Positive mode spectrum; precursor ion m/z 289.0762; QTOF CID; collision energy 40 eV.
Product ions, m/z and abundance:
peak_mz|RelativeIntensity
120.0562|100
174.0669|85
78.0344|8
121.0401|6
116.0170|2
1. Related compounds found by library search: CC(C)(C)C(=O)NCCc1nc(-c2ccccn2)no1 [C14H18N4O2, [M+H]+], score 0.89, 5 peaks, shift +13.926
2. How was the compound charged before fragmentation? [M+H]+
3. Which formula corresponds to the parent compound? C13H12N4O2S
4. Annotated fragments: 174.0669 C9H8N3O+; 120.0562 C6H6N3+; 78.0344 C5H4N+
5. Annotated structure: Cc1csc(=O)n1CCc1nc(-c2ccccn2)no1
6. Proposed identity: 4-methyl-3-{2-[3-(pyridin-2-yl)-1,2,4-oxadiazol-5-yl]ethyl}-2,3-dihydro-1,3-thiazol-2-one
